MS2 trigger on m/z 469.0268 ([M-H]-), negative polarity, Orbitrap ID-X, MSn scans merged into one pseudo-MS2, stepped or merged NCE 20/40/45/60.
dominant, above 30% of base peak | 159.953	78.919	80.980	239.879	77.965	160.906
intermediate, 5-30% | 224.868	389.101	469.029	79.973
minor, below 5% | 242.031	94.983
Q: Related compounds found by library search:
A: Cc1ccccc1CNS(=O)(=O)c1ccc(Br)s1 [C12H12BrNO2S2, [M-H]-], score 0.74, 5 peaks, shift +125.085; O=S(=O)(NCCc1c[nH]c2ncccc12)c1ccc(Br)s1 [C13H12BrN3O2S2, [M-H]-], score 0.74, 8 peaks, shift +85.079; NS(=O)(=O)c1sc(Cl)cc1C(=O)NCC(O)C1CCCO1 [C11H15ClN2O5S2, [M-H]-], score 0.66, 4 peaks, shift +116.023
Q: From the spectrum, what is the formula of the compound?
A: C19H23BrN2O3S2
Q: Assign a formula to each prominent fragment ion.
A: 239.879 C4H3BrNO2S2-, 159.953 C4H2NO2S2-, 80.980 C4HS-, 78.919 Br-, 77.965 NO2S-
Q: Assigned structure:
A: Cc1ccccc1CNC(=O)C1(C)CCN(S(=O)(=O)c2ccc(Br)s2)CC1
Q: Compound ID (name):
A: 1-[(5-BROMOTHIOPHEN-2-YL)SULFONYL]-4-METHYL-N-[(2-METHYLPHENYL)METHYL]PIPERIDINE-4-CARBOXAMIDE
